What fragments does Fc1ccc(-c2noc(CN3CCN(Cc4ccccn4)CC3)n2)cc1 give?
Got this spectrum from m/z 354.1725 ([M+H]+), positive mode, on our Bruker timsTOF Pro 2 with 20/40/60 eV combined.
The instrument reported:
ProductMz|RelativeIntensity|Annotation
70.0658|3|C4H8N+
80.0500|3|C5H6N+
83.0608|9|C4H7N2+
92.0501|16|
94.0653|3|C6H8N+
97.0768|18|C5H9N2+
98.0847|76|C5H10N2+
106.0659|11|
111.0926|6|C6H11N2+
118.0660|13|
120.0813|3|C8H10N+
121.0776|3|
133.0770|19|
135.0927|7|
147.0926|18|
159.0925|3|
173.1082|3|
175.1112|4|
190.1348|92|
354.1733|100|C19H21FN5O+
